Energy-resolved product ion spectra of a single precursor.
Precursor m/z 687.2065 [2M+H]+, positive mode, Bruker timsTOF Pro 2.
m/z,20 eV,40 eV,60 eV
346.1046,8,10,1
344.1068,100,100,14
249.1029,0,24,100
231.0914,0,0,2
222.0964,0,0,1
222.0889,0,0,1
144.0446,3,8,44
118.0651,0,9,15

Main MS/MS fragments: 249.1029 C16H13N2O+; 144.0446 C9H6NO+; 118.0651 C8H8N+
Molecular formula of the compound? C17H17N3O3S
Suggested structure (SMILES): c1(C(=O)Nc2ccc(C)c(S(=O)(=O)NC)c2)ccc2[nH]ccc2c1
